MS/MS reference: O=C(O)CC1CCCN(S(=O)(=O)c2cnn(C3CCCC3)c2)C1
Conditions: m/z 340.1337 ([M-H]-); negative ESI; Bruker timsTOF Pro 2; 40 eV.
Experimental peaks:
67.031;0.024 [C3H3N2-] 102.974;0.098 [C2HNO2S-] 135.093;1.000 [C8H11N2-] 160.043;0.042 [C6H10NO2S-] 199.055;0.125 [C8H11N2O2S-] 201.069;0.161 [C8H13N2O2S-] 214.067;0.020 [C8H12N3O2S-] 228.081;0.080 [C9H14N3O2S-] 269.134;0.095 296.145;0.131 [C14H22N3O2S-] 340.134;0.022 [C15H22N3O4S-]
Ion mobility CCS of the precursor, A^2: 176.5
